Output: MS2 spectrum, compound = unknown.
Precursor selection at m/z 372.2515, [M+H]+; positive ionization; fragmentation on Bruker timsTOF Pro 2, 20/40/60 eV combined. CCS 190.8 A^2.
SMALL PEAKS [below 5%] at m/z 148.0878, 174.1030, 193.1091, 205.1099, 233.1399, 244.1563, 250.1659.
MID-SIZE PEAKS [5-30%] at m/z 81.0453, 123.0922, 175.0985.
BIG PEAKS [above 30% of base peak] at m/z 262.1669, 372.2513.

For [M+H]+ the neutral molecule weighs 372.2515 - 1.0073 = 371.2442.
10 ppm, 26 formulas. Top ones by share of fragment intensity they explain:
C19H29N7O +2.3 ppm, 100%
C18H33N3O5 +5.9 ppm, 94%
C19H34FN3OS +9.6 ppm, 95%
m/z 205.1099 cannot arise from C19H34FN3OS, but from C19H29N7O it is readily C10H13N4O+.
We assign C19H29N7O, which fits the MS/MS peaks best (+2.3 ppm; RDBE = 9).
Fragment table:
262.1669 C13H20N5O+, loss of C6H10N2
233.1399 C12H17N4O+, loss of C7H13N3
175.0985 C9H11N4+, loss of C10H19N3O
123.0922 C7H11N2+, loss of C12H19N5O
81.0453 C4H5N2+, loss of C15H25N5O
Assigned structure CNC(=O)c1nc(C)c(C)c(N2CCC(NCc3nccn3C(C)C)C2)n1; molecular formula C19H29N7O.
The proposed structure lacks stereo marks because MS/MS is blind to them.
